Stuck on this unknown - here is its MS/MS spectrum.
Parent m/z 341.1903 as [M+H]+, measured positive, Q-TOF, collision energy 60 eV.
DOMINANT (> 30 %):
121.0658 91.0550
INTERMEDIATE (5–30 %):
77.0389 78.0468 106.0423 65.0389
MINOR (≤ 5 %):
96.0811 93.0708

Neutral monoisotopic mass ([M+H]+): 341.1903 - 1.0073 = 340.1830 Da
Accurate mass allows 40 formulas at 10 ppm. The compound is C17H28N2O3S (+2.8 ppm, 5 rings plus double bonds).
My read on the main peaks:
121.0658 C8H9O+, loss of C9H20N2O2S
106.0423 C7H6O+, loss of C10H23N2O2S
91.0550 C7H7+, loss of C10H22N2O3S; benzyl/tropylium
78.0468 C6H6+, loss of C11H23N2O3S
77.0389 C6H5+, loss of C11H24N2O3S; phenyl
Fragments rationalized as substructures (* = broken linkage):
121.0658 *Cc1cccc(OC)c1
106.0423 *c1cccc(OC)c1
91.0550 *Cc1cccc(*)c1
78.0468 *c1cccc(*)c1
Conclusion: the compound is COc1cccc(CN2CCCC(CNS(=O)(=O)C(C)C)C2)c1, formula C17H28N2O3S.
